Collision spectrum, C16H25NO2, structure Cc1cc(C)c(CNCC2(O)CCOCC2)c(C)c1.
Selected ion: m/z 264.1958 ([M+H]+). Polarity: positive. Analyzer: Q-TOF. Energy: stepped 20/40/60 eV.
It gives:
M/Z: 77.039 91.055 105.070 115.055 117.070 118.078 133.102
Abund: 3 7 11 4 5 3 100
ion: [C6H5+] [C7H7+] [C8H9+] [C9H7+] [C9H9+] [C9H10+] [C10H13+]
CCS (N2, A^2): 168.2
